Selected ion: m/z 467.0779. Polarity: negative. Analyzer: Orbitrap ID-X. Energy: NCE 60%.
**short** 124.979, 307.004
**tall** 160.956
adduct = [M+HCOO]-
candidate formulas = C11H15F5N6O4S (+0.3 ppm), C20H20Cl2N2O4 (-0.7 ppm), C11H21ClF6N4S2 (-0.8 ppm), C27H15FO2S (+4.8 ppm); 144 CHNOPSFCl formulas within 5 ppm
formula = C20H20Cl2N2O4
smiles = CN1C(=O)C(C)(C)COc2cc(NC(=O)COc3ccc(Cl)cc3Cl)ccc21
